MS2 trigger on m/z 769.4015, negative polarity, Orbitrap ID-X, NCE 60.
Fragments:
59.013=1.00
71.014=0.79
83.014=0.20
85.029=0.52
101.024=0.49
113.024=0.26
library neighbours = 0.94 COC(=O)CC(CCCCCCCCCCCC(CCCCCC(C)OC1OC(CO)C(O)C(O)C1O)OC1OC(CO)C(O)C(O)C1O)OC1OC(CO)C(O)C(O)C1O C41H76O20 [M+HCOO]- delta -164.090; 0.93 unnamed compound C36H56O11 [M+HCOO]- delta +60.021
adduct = [M+HCOO]-
formula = C38H60O13
fragments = 113.024 C5H5O3-, 101.024 C4H5O3-, 85.029 C4H5O2-, 83.014 C4H3O2-, 71.014 C3H3O2-, 59.013 C2H3O2-
rdbe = 9
class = Steroidal glycosides
smiles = CC(=O)OC(C)(C)CCC(=O)C(C)(O)C1C(O)CC2(C)C3CC=C4C(CC(O)C(OC5OC(CO)C(O)C(O)C5O)C4(C)C)C3(C)C(=O)CC12C
